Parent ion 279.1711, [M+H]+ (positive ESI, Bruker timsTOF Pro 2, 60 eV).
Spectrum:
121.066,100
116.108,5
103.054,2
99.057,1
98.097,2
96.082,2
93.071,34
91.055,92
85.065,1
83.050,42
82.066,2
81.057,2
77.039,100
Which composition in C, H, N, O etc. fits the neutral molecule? C15H22N2O3. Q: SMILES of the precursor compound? Cc1ccccc1OCCCN1CCOC(C(N)=O)C1.
